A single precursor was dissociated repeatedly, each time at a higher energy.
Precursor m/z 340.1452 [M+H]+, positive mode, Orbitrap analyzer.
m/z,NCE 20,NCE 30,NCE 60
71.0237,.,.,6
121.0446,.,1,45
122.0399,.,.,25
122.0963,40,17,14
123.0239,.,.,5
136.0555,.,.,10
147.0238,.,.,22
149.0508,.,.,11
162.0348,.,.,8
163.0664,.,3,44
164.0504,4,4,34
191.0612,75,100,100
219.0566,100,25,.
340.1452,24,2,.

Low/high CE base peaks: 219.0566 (C11H8FN2O2+) / 191.0612 (C10H8FN2O+).
{"fragments": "219.0566 C11H8FN2O2+; 191.0612 C10H8FN2O+; 163.0664 C9H8FN2+; 149.0508 C8H6FN2+; 122.0963 C8H12N+", "formula": "C19H18FN3O2", "smiles": "Cc1ccc(C)c(NC(=O)Cn2[nH]c(-c3ccc(F)cc3)cc2=O)c1", "name": "N-(2,5-DIMETHYLPHENYL)-2-[3-(4-FLUOROPHENYL)-5-OXO-2,5-DIHYDRO-1H-PYRAZOL-1-YL]ACETAMIDE"}
